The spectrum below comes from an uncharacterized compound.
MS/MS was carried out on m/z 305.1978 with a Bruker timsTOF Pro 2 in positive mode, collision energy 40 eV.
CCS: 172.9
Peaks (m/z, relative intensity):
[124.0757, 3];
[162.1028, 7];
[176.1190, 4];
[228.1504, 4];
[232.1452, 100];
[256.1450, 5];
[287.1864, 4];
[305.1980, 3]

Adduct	[M+H]+
Neutral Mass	304.1899
Precursor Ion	C16H25N4O2+
Fragments	256.1450 C15H18N3O+, 232.1452 C13H18N3O+, 162.1028 C9H12N3+
Formula	C16H24N4O2
Rdbe	7
Groups	amide, alcohol, aniline nitrogen, piperidine, pyrimidine
Smiles	n1c(N2CCCC(O)(CC(=O)NC)C2)cc(C)nc1C1CC1
